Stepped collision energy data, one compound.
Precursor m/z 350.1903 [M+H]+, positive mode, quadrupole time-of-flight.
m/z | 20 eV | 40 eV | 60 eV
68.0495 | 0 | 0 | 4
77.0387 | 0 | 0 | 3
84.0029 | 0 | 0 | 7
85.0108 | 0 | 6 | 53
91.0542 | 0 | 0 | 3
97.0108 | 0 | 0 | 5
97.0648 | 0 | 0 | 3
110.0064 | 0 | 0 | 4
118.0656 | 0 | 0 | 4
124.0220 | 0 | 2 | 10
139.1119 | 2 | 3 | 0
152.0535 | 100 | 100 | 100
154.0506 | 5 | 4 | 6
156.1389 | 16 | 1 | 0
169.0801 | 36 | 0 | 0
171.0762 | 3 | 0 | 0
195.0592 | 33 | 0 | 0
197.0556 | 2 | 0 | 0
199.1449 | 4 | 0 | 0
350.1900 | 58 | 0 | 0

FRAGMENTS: 195.0592 C9H11N2OS+; 169.0801 C8H13N2S+; 156.1389 C9H18NO+; 152.0535 C8H10NS+
FORMULA: C18H27N3O2S
SMILES: CC(NC(=O)NC1C2CCCOC2C1(C)C)c1csc(C2CC2)n1
NAME: 1-[1-(2-cyclopropyl-1,3-thiazol-4-yl)ethyl]-3-{8,8-dimethyl-2-oxabicyclo[4.2.0]octan-7-yl}urea
